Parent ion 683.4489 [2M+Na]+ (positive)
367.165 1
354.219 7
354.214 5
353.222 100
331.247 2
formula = C20H30N2O2
instrument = Bruker timsTOF Pro 2
collision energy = 20 eV
ccs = 259.6
